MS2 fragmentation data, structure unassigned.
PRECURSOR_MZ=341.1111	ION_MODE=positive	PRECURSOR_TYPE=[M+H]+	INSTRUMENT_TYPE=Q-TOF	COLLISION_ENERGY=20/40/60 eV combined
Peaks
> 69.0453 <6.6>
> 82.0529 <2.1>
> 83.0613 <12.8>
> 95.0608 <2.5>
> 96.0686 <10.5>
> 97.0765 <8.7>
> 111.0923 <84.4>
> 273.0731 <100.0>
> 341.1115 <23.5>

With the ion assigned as [M+H]+, the free molecule has mass 341.1111 - 1.0073 = 340.1038.
Formula: C14H20N4O2S2, +3.1 ppm, RDBE 7 (one of 88 candidates at 10 ppm).
Product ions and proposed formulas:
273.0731 C11H17N2O2S2+, loss of C3H4N2
111.0923 C6H11N2+, loss of C8H10N2O2S2
97.0765 C5H9N2+, loss of C9H12N2O2S2
96.0686 C5H8N2+, loss of C9H13N2O2S2
83.0613 C4H7N2+, loss of C10H14N2O2S2
69.0453 C3H5N2+, loss of C11H16N2O2S2
Structural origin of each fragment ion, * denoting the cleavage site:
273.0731 *C1CN(S(=O)(=O)c2ccc(C)s2)CCN1CC
111.0923 *C1CN(*)CCN1CC
97.0765 *CC(*)c1ncc[nH]1
96.0686 *CC(*)c1ncc[nH]1
Our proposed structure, CCN1CCN(S(=O)(=O)c2ccc(C)s2)CC1c1ncc[nH]1, matches the formula C14H20N4O2S2.
